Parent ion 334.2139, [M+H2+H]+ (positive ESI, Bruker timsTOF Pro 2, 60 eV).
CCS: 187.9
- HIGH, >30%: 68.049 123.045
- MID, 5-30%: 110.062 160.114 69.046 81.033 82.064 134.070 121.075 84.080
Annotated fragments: 123.045 C7H7O2+; 121.075 C7H9N2+; 110.062 C6H8NO+; 84.080 C5H10N+; 82.064 C5H8N+; 81.033 C5H5O+; 68.049 C4H6N+
m/z 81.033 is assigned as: C5H5O+
Predicted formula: C18H25N3O3
How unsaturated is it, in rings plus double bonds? 8
Top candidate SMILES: Cc1cc(C(=O)NC2CCN(Cc3c(C)noc3C)CC2)c(C)o1
